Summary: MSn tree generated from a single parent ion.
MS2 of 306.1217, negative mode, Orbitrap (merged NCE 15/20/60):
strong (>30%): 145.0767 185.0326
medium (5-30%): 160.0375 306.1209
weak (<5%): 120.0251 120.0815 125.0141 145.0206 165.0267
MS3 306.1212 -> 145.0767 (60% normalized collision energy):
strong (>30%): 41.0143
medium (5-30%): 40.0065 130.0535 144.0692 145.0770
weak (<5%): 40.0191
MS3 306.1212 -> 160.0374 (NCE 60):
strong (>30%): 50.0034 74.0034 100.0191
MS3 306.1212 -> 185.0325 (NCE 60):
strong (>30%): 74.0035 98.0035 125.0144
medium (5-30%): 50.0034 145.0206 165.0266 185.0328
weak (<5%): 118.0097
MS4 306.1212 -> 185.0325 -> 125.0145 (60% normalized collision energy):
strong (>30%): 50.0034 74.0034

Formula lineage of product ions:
C16H15F3N3- -(C7H6F3N)-> C9H9N2-
C16H15F3N3- -(C8H11N)-> C8H4F3N2- -(F3H3)-> C8HN2-
1. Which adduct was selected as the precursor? [M-H]-
2. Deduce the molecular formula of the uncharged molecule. C16H16F3N3
3. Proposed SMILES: Cc1cc(C)cc(NC(N)=Nc2ccccc2C(F)(F)F)c1
4. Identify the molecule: 1A-116
